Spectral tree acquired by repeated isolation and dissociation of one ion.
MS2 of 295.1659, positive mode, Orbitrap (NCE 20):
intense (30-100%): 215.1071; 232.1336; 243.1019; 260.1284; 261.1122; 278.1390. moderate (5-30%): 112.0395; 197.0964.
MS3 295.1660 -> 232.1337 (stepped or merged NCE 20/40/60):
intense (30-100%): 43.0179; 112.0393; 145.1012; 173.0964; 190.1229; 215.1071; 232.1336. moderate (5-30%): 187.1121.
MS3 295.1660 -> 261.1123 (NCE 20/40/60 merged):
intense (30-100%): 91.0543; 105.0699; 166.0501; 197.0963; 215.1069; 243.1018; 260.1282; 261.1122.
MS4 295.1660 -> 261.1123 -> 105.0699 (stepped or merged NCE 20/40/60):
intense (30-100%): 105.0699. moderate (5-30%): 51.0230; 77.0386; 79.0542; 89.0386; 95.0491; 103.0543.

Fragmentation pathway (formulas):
C15H23N2O4+ -(CH5NO2)-> C14H18NO2+
C15H23N2O4+ -(H6N2)-> C15H17O4+ -(C7H8O4)-> C8H9+
- Anyone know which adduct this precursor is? [M+NH4]+
- What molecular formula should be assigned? C15H19NO4
- Connectivity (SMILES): CC(=CC(=O)CC12C(=O)OC3(C)CCC1CC32)C(N)=O
- Give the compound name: Pinthunamide
